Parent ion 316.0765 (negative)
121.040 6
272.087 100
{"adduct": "[M-H]-", "neutral_mass": "317.0834", "formula": "C15H15N3O3S", "fragments": "272.087 C14H14N3OS-; 121.040 C6H5N2O-", "smiles": "Cc1cnc(C(NC(=O)c2cccc(C(=O)O)n2)C2CC2)s1", "instrument": "Bruker timsTOF Pro 2", "collision_energy": "20 eV", "ccs": "184.0"}
